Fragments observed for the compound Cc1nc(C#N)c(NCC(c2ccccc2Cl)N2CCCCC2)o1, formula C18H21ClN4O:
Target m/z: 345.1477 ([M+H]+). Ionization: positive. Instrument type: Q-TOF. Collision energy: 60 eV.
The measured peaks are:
> 30 %: 79.030 [C4H3N2+],86.097 [C5H12N+],107.025 [C5H3N2O+],149.016 [C9H6Cl+],155.061
5–30 %: 119.073 [C8H9N+],140.050,174.011
